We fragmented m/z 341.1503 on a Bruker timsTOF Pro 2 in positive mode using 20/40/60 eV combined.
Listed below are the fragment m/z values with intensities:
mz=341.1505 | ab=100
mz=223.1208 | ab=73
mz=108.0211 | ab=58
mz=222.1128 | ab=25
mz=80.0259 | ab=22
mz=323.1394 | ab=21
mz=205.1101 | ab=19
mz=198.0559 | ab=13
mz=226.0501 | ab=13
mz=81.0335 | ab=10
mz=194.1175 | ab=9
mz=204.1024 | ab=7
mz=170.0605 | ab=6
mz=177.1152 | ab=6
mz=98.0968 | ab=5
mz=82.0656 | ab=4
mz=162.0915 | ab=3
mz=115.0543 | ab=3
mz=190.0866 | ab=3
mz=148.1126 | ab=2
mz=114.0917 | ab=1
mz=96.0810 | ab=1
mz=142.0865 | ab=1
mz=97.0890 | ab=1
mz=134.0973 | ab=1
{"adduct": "[M+H]+", "neutral_mass": "340.1423", "precursor_ion": "C19H21N2O4+", "formula": "C19H20N2O4", "rdbe": "11", "groups": "amide, alcohol, nitrile, benzene ring, pyrrolidine, furan", "smiles": "CC1(C)CN(C(=O)c2ccc(COc3ccccc3C#N)o2)CC1O"}
